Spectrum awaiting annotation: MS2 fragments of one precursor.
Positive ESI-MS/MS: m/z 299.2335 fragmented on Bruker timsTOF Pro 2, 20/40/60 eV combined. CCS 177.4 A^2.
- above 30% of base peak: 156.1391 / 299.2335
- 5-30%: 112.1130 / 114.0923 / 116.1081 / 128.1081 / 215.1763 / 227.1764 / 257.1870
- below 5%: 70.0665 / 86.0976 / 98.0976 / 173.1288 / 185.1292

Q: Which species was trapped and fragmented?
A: [M+H]+
Q: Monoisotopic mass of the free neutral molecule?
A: 298.2256
Q: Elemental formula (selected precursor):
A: C16H31N2O3+
Q: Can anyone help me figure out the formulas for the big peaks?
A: 227.1764 C12H23N2O2+; 156.1391 C9H18NO+; 112.1130 C7H14N+
Q: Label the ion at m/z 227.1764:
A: C12H23N2O2+
Q: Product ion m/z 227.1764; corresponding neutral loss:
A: C4H8O
Q: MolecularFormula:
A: C16H30N2O3
Q: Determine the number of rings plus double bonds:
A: 3
Q: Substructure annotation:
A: amide, tertiary amine, morpholine
Q: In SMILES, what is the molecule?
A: CC1CN(C(=O)CN(C(C)C)C2CCOCC2)CC(C)O1
